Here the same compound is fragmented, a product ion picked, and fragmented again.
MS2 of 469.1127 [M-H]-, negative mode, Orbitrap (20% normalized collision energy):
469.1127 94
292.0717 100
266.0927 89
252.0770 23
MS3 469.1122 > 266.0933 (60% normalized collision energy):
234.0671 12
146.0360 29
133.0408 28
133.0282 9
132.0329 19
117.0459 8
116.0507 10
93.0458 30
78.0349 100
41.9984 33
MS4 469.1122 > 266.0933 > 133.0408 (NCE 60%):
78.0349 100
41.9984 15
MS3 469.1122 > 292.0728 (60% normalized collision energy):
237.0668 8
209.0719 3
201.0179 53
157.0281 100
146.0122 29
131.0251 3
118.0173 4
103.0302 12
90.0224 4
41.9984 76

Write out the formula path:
C23H16F3N4O4- -(C8H4F3NO2)-> C15H12N3O2-
C23H16F3N4O4- -(C7H6F3NO)-> C16H10N3O3-
Which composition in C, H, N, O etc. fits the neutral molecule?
C23H17F3N4O4
Annotated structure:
O=C(Cn1c(=O)n(Cc2ccccc2)c(=O)c2ncccc21)Nc1ccc(OC(F)(F)F)cc1
